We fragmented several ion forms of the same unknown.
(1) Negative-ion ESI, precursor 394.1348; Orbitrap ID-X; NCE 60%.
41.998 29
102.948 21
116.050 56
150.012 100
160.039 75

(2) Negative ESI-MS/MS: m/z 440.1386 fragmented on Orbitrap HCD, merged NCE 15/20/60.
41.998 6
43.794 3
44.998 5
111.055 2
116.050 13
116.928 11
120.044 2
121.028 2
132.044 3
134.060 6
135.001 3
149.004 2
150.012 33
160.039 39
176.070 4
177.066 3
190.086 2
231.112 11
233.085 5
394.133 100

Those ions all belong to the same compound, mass 395.1421 from 394.1348 as [M-H]-; 395.1404 from 440.1386 as [M+HCOO]-.
Which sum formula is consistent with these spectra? C20H21N5O2S. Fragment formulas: from the [M-H]- precursor, 41.998 CNO-. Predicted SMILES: O=C(CNC(=O)c1ccccc1)NC1CCN(c2nc3cccnc3s2)CC1.
